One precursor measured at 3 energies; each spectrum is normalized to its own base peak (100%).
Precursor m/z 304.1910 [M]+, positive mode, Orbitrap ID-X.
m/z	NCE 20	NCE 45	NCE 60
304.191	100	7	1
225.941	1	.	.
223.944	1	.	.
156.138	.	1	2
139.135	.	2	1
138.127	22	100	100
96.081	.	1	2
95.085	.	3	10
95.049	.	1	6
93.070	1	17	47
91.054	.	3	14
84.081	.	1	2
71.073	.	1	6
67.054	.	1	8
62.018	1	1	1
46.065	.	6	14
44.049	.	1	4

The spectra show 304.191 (C18H26NO3+) as the strongest signal at low energy, with 138.127 (C9H16N+) taking its place at high energy.
1. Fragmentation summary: 138.127 C9H16N+; 95.085 C7H11+; 93.070 C7H9+; 91.054 C7H7+; 46.065 C2H8N+
2. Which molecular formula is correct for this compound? C18H26NO3+
3. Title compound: Methylatropine
4. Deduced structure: C[N+]1(C)C2CCC1CC(OC(=O)C(CO)c1ccccc1)C2
